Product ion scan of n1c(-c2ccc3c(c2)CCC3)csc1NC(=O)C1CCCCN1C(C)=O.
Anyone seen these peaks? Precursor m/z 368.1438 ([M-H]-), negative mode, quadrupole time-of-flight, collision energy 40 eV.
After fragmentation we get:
149.072: 2; 152.082: 6; 183.060: 6; 190.070: 3; 194.094: 2; 200.054: 4; 214.057: 3; 215.065: 15; 292.147: 12; 299.123: 3;
326.134: 100; 368.144: 5
CCS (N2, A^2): 202.2
